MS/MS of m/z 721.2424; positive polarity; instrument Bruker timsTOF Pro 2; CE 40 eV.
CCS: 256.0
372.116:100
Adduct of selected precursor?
[2M+Na]+
Anyone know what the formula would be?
C17H20FN3O2S
